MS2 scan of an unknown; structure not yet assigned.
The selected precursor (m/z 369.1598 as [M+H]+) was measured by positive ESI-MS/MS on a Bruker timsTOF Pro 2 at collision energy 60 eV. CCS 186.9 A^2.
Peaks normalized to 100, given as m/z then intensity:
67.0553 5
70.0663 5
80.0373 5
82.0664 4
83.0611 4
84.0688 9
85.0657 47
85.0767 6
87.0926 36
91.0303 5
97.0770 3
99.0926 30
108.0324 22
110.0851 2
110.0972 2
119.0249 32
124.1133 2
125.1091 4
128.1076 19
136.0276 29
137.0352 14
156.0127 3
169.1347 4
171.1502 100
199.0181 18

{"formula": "C16H24N4O4S", "smiles": "CS(=O)(=O)c1ccc(NC(=O)N2CCN(CC3CCCO3)CC2)cn1"}
